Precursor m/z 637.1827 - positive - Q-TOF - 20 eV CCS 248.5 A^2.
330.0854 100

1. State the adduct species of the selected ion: [2M+Na]+
2. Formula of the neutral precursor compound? C17H13N3O3
